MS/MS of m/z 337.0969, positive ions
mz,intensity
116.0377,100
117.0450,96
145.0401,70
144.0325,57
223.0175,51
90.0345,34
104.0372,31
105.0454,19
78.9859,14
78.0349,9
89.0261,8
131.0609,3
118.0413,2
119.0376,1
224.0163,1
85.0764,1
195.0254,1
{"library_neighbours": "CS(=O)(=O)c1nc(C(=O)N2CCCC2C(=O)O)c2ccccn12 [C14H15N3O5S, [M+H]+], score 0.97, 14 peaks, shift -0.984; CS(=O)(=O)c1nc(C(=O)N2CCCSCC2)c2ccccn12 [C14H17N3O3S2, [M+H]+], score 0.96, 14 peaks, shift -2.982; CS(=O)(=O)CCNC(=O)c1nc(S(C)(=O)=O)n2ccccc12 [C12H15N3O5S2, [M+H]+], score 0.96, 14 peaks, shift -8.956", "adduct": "[M+H]+", "candidate_formulas": "C14H16N4O4S (+1.2 ppm), C15H17F4O2P (-1.8 ppm), C11H22F2O5S2 (+5.8 ppm), C10H16N4O9 (-6.3 ppm); 94 CHNOPSFCl formulas within 10 ppm", "formula": "C14H16N4O4S", "fragments": "145.0401 C8H5N2O+; 117.0450 C7H5N2+; 116.0377 C7H4N2+", "groups": "amide, sulfone, pyridine, pyrrolidine, imidazole", "smiles": "CS(=O)(=O)c1nc(C(=O)N2CCC(C(N)=O)C2)c2ccccn12", "name": "1-{3-methanesulfonylimidazo[1,5-a]pyridine-1-carbonyl}pyrrolidine-3-carboxamide", "instrument": "Bruker timsTOF Pro 2", "collision_energy": "60 eV", "ccs": "173.2"}
